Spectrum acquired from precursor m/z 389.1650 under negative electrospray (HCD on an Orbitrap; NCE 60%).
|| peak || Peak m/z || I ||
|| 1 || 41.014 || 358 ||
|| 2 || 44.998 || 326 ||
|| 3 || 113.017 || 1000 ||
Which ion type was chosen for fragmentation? [M+HCOO]-
Neutral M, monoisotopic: 344.1671
Molecular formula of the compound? C18H24N4OS
Rings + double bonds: 9
Q: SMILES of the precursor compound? Cc1cnc(NC(=O)NC2CCN(CCc3ccccc3)CC2)s1
